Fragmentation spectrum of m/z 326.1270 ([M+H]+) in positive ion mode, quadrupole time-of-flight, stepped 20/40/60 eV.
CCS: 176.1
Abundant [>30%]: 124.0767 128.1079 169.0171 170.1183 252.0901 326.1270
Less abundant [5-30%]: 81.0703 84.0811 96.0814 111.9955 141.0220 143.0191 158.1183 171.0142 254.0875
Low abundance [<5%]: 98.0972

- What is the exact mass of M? 325.1193
- Elemental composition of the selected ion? C15H21ClN3O3+
- Major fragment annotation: 252.0901 C12H15ClN3O+, 170.1183 C9H16NO2+, 169.0171 C7H6ClN2O+, 128.1079 C7H14NO+, 124.0767 C7H10NO+
- Which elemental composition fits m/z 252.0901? C12H15ClN3O+
- What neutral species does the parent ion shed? C3H6O2 (C3H6O2 (methyl acetate or propionic acid)) to 252.0901
- Can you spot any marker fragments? 84.0811 = tetrahydropyridinium (piperidine type)
- Which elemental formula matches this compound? C15H20ClN3O3
- Sum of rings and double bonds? 7
- Which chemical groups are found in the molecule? ester; amide; methoxy; tertiary amine; pyridine; piperidine; aryl chloride
- Identified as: methyl 2-(1-{[(5-chloropyridin-2-yl)carbamoyl]methyl}piperidin-2-yl)acetate
- Tentative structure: COC(=O)CC1CCCCN1CC(=O)Nc1ccc(Cl)cn1
